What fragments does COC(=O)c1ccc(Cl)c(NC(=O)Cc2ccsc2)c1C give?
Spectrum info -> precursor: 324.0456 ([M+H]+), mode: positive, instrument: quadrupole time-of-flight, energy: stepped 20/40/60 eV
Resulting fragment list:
77.039 (I=2) 97.011 (I=100) 99.027 (I=3) 106.065 (I=5) 121.089 (I=5) 132.045 (I=2) 138.011 (I=5) 140.026 (I=5) 141.034 (I=6) 168.022 (I=4) 173.046 (I=5) 194.001 (I=4) 200.049 (I=12) 228.048 (I=20) 256.043 (I=87) 264.025 (I=2) 292.020 (I=70) 324.046 (I=11)
